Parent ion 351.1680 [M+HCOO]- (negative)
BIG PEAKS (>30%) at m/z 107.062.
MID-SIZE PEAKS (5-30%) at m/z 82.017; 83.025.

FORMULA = C15H22N4O3
FRAGMENTS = 107.062 C6H7N2-, 83.025 C3H3N2O-
SMILES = Cc1nccnc1CCNC(=O)CN1CCCCC(O)C1=O
INSTRUMENT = Bruker timsTOF Pro 2
COLLISION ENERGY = 60 eV
CCS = 183.8
